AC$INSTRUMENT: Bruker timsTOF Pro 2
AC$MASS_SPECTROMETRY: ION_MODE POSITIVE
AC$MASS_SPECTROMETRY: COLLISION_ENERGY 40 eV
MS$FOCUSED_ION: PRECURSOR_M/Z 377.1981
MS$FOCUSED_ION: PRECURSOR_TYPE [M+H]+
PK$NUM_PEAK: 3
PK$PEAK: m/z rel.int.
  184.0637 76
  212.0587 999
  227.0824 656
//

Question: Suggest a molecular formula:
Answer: C22H24N4O2
Question: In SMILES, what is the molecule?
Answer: c1(Nc2ccccc2OC)ncccc1C(=O)N1CCC(n2cccc2)CC1
